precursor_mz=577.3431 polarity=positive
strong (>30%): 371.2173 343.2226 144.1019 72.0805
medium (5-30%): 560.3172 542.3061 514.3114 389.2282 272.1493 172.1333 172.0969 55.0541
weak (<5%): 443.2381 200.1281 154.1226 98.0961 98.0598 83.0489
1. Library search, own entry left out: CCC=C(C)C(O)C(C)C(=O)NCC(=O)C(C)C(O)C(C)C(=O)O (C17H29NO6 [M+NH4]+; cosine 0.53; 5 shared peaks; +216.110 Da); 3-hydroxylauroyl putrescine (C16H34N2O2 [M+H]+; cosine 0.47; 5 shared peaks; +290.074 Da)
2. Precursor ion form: [M+NH4]+
3. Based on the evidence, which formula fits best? C26H45N3O10
4. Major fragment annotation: 560.3172 C26H46N3O10+; 371.2173 C18H31N2O6+; 343.2226 C17H31N2O5+; 144.1019 C7H14NO2+; 72.0805 C4H10N+
5. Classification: Depsipeptides
6. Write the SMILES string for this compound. CC(O)C(=O)NC(C(=O)OC(C(=O)NC(C(=O)OC(C)C(=O)NC(C(=O)O)C(C)C)C(C)C)C(C)C)C(C)C
7. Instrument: Orbitrap ID-X, MSn scans merged into one pseudo-MS2
8. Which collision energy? stepped or merged NCE 15/20/40/60
